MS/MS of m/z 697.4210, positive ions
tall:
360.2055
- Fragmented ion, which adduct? [2M+Na]+
- If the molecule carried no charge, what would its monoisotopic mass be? 337.2154
- What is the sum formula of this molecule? C21H27N3O
- Major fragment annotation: 360.2055 C21H27N3NaO+
- Instrument: Bruker timsTOF Pro 2
- Energy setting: stepped 20/40/60 eV
- CCS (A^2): 260.7
